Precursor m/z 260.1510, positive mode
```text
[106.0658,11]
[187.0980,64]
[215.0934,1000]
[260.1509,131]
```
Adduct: [M+H]+
Candidate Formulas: C13H17N5O (+1.6 ppm), C13H25NS2 (+3.4 ppm), C11H22N3O2P (-4.8 ppm), C8H17F4N5 (+6.6 ppm); 8 CHNOPSFCl formulas within 10 ppm
Formula: C13H17N5O
Fragments: 215.0934 C11H11N4O+; 187.0980 C10H11N4+
Neutral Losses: C2H7N (dimethylamine or ethylamine) to 215.0934
Name: N,N-dimethyl-5-{[(5-methylpyridin-2-yl)methyl]amino}-1H-pyrazole-4-carboxamide
Smiles: C(=O)(c1cn[nH]c1NCc1ccc(C)cn1)N(C)C
Instrument: Bruker timsTOF Pro 2
Collision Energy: 20 eV
Ccs: 159.1
